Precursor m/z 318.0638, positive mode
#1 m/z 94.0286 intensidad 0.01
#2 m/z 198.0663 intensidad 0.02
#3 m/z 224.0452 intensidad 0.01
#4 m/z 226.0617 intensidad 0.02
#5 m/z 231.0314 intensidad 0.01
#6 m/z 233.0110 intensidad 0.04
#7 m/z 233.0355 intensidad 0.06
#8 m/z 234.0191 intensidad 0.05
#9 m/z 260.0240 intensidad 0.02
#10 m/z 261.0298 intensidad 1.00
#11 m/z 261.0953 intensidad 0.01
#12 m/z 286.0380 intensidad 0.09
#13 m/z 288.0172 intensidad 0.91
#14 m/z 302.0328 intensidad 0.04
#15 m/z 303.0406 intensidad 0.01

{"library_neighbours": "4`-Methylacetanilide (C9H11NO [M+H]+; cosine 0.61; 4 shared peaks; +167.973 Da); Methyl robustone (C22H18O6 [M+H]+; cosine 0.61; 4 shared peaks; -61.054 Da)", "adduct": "[M+H]+", "candidate_formulas": "C10H17F2NO4S2 (-0.6 ppm), C15H12ClN3O3 (-0.6 ppm), C13H8FN5O4 (+1.6 ppm), C8H9ClFN9O2 (+4.2 ppm); 31 CHNOPSFCl formulas within 5 ppm", "formula": "C15H12ClN3O3", "fragments": "302.0328 C14H9ClN3O3+, 288.0172 C13H7ClN3O3+, 286.0380 C14H9ClN3O2+", "groups": "amide; methoxy; benzene ring; pyridine; aryl chloride", "smiles": "COc1c(Cl)cc(-c2nc3ncccc3o2)cc1NC(C)=O", "instrument": "Orbitrap ID-X", "collision_energy": "NCE 60%"}
